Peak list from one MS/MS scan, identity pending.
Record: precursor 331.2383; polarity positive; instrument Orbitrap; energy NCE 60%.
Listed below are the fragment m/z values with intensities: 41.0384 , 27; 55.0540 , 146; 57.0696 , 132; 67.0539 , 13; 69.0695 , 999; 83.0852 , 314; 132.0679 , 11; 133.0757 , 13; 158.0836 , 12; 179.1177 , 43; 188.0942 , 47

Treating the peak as [M+H]+ leaves a neutral of 331.2383 - 1.0073 = 330.2310 Da.
Even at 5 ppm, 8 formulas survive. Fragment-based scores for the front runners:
C20H30N2O2 +0.9 ppm, 100%
C13H30N8S -1.2 ppm, 93%
C15H31ClN6 +3.5 ppm, 98%
C18H35O3P -4.1 ppm, 93%
C19H35ClO2 -4.6 ppm, 93%
Candidates C20H30N2O2 and C15H31ClN6 share identical fragment coverage; final call C20H30N2O2 (+0.9 ppm, RDBE 7).
The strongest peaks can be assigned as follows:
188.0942 C11H12N2O+, loss of C9H19O
179.1177 C10H15N2O+, loss of C10H16O
83.0852 C6H11+, loss of C14H20N2O2
69.0695 C5H9+, loss of C15H22N2O2
57.0696 C4H9+, loss of C16H22N2O2; butyl cation
55.0540 C4H7+, loss of C16H24N2O2
Bond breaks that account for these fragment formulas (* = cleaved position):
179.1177 *Nc1ccccc1N1CCOCC1
57.0696 *C(*)CCC
55.0540 *C(*)CCC
Formula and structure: C20H30N2O2; CCCC1CCC(C(=O)Nc2ccccc2N2CCOCC2)CC1
